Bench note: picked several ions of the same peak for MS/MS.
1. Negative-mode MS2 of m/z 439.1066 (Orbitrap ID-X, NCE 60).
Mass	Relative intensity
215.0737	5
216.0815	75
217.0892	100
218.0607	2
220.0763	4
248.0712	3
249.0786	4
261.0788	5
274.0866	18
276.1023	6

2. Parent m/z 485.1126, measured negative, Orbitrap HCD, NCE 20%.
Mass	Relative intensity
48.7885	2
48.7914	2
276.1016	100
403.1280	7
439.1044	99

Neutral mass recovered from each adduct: 440.1139 from 439.1066 as [M-H]-, 440.1144 from 485.1126 as [M+HCOO]-.
Formula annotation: C23H21ClN2O5
Q: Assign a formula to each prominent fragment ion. from the [M-H]- precursor, 276.1023 C18H14NO2-, 274.0866 C18H12NO2-, 217.0892 C16H11N-, 216.0815 C16H10N-, 215.0737 C16H9N-
Compound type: Alkaloids and derivatives / Harmala alkaloids
In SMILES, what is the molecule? COC(=O)c1ccc(C2c3[nH]c4ccccc4c3CC(C(=O)OC)N2C(=O)CCl)cc1
Title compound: RSL3
